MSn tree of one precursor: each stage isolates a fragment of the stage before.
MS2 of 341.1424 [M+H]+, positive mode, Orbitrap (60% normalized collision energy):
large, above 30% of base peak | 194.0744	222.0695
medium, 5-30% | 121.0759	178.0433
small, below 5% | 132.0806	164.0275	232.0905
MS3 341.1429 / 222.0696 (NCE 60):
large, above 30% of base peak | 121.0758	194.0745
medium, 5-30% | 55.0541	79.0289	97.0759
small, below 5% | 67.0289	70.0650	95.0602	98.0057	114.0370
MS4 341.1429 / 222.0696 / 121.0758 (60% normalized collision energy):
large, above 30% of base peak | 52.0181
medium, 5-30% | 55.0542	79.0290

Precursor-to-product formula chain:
C18H21N4OS+, minus C8H9N gives C10H12N3OS+
{"formula": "C18H20N4OS", "smiles": "O=C(CSc1cc(N2CCCC2)ncn1)N1CCc2ccccc21"}
